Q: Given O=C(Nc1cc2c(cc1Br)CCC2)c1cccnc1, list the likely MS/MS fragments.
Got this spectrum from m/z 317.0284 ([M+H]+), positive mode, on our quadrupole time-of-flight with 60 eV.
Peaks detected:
Major (> 30 %): 79.042 | Moderate (5–30 %): 237.103 / 235.087 / 78.035 / 209.108 | Minor (≤ 5 %): 181.076 / 115.055
CCS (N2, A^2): 171.7
